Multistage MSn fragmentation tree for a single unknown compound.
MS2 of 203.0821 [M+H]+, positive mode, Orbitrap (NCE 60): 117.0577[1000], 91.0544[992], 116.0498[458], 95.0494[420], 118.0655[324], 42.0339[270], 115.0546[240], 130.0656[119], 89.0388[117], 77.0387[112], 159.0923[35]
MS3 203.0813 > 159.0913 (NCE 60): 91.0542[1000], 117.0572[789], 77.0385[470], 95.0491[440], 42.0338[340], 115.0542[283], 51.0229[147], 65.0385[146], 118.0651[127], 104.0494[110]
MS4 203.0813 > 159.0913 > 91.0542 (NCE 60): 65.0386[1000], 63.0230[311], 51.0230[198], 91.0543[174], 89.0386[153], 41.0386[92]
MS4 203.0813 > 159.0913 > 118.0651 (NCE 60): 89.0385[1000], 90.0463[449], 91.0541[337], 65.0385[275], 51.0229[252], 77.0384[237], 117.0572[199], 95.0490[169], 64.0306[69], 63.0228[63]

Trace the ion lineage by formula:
C11H11N2O2+ -(CO2)-> C10H11N2+ -(C2H3N)-> C8H8N+
Elemental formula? C11H10N2O2. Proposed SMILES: c1cccc(-c2c(C(=O)O)cnn2C)c1.
